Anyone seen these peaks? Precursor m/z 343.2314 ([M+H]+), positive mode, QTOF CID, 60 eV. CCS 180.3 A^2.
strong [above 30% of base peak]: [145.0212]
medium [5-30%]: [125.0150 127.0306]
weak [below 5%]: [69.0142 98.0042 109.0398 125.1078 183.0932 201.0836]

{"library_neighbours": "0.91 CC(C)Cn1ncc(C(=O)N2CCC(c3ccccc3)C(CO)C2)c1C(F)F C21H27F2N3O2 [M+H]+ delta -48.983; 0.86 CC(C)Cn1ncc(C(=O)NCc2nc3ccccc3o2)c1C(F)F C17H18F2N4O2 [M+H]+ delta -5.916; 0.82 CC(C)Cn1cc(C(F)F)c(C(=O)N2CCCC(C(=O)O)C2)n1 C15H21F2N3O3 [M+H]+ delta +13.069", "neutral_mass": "342.2231", "candidate_formulas": "C17H28F2N4O (+2.9 ppm), C19H34O3S (+3.7 ppm), C10H31N8O3P (-4.5 ppm), C14H32F2N4OS (-6.9 ppm); 17 CHNOPSFCl formulas within 10 ppm", "formula": "C17H28F2N4O", "smiles": "CC(C)Cn1cc(C(F)F)c(C(=O)N2CCCN(C(C)C)CC2)n1"}
